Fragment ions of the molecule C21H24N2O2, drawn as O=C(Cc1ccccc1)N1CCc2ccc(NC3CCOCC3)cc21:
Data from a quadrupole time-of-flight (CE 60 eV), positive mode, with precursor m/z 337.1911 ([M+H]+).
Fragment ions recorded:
# m/z (Th)  I(rel)
91.0550  77
93.0580  7
106.0659  9
116.0499  4
117.0578  8
118.0657  36
119.0731  22
120.0807  21
130.0651  3
132.0690  15
133.0763  58
134.0838  28
135.0920  100
143.0609  3
147.0921  40
